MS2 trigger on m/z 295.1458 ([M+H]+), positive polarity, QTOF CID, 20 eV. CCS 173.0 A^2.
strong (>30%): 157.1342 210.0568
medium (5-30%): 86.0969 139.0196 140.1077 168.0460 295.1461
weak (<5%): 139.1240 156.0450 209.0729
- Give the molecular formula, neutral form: C15H19FN2O3
- What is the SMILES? O=C(CCNC(=O)c1ccc(F)cc1O)NC1CCCC1
- Compound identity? N-cyclopentyl-3-[(4-fluoro-2-hydroxyphenyl)formamido]propanamide
